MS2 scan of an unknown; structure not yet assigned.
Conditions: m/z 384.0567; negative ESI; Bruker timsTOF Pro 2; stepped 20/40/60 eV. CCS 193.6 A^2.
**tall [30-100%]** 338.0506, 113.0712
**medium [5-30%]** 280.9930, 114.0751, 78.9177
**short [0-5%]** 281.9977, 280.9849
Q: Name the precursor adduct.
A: [M+HCOO]-
Q: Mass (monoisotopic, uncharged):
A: 339.0582
Q: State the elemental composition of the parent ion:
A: C15H19BrN3O4-
Q: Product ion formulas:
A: 338.0506 C14H17BrN3O2-, 280.9930 C11H10BrN2O2-, 113.0712 C5H9N2O-, 78.9177 Br-
Q: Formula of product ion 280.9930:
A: C11H10BrN2O2-
Q: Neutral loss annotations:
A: CH2O2 (formic acid from the adduct) to 338.0506
Q: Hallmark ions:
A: 78.9177 = bromide
Q: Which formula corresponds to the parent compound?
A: C14H18BrN3O2
Q: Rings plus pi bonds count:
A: 7
Q: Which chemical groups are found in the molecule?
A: amide; urea; benzene ring; aryl bromide
Q: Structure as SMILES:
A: c1(C)cccc(CNC(=O)NCC(=O)NCC=C)c1Br
